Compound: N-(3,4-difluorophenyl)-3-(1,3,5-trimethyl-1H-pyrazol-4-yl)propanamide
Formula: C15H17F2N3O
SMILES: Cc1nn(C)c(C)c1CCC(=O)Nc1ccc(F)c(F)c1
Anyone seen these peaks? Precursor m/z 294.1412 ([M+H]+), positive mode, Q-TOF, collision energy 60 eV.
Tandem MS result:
82.066  81, 122.084  20, 123.092  999, 128.031  31, 137.108  24
CCS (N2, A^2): 171.2
